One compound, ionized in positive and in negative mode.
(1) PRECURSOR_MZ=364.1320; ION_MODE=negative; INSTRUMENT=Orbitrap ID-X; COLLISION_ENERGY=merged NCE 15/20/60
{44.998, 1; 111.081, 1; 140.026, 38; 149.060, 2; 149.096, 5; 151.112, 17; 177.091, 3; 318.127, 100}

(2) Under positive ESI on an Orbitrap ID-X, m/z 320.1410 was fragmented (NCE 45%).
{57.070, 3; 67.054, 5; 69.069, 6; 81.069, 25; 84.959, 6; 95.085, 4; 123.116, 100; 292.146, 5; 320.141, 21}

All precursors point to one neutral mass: 319.1338 from 364.1320 as [M+HCOO]-, 319.1337 from 320.1410 as [M+H]+.
1. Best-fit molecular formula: C18H22ClNO2
2. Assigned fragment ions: from the [M+HCOO]- precursor, 318.127 C18H21ClNO2-
3. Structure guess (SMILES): c1(NC(=O)C23CCC(C)(C(=O)C2)C3(C)C)ccc(C)c(Cl)c1
